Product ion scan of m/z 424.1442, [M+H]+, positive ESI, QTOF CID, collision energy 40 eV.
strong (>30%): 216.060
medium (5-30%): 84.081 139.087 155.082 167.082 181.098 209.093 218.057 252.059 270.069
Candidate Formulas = C21H21N5O3S (+1.0 ppm), C18H27F2NO4S2 (+4.6 ppm), C10H27Cl2N9O3S (+8.2 ppm); 189 CHNOPSFCl formulas within 10 ppm
Formula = C21H21N5O3S
Rdbe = 14
Groups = amide, imide, urea, benzene ring, imidazole, thiazole
Smiles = O=C(CCN1C(=O)NC2(CCCC2)C1=O)Nc1ccc(-c2cn3ccsc3n2)cc1
